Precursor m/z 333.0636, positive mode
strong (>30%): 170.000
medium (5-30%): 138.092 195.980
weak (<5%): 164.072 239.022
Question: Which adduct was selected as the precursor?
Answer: [M+H]+
Question: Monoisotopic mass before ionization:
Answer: 332.0555
Question: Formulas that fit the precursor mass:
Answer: C13H15F2N2O2PS (+1.0 ppm), C12H11F3N4O2S (+2.5 ppm), C11H15F3O6S (+6.6 ppm), C16H14Cl2N4 (-9.7 ppm); 102 CHNOPSFCl formulas within 10 ppm
Question: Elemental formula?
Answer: C12H11F3N4O2S
Question: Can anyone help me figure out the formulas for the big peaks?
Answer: 239.022 C6H6F3N4OS+, 195.980 C4HF3N3OS+, 170.000 C3H3F3N3S+, 138.092 C8H12NO+
Question: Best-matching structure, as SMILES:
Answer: c1cccc(OCCNC(=O)Nc2nnc(C(F)(F)F)s2)c1
Question: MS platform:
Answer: Bruker timsTOF Pro 2
Question: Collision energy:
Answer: 20 eV
Question: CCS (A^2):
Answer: 244.8
